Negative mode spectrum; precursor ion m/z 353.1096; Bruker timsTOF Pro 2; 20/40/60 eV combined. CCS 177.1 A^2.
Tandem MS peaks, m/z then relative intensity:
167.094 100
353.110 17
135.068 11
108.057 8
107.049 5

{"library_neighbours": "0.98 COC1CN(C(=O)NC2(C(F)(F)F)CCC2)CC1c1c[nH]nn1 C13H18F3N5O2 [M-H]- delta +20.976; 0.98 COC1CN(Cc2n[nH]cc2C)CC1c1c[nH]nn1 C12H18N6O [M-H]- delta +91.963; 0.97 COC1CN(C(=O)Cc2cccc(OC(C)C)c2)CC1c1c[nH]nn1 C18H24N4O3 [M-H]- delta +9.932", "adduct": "[M-H]-", "formula": "C15H19FN4O3S", "fragments": "167.094 C7H11N4O-; 135.068 C6H7N4-; 108.057 C5H6N3-", "groups": "methoxy; sulfonamide; benzene ring; pyrrolidine; aryl fluoride", "smiles": "COC1CN(S(=O)(=O)Cc2ccc(C)cc2F)CC1c1c[nH]nn1"}
